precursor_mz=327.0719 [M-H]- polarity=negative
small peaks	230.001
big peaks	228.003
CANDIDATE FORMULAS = C15H15ClF2N2O2 (+0.5 ppm), C10H18ClF5N2S (-2.3 ppm), C18H17ClN2S (-2.8 ppm), C9H18FN4O4PS (+6.5 ppm), C12H15F3O7 (+6.7 ppm); 85 CHNOPSFCl formulas within 10 ppm
FORMULA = C15H15ClF2N2O2
SMILES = c1cc(Cl)cc2c(OCC(=O)NC(C)C)cc(C(F)F)nc12
INSTRUMENT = Bruker timsTOF Pro 2
COLLISION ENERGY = 20 eV
CCS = 166.6
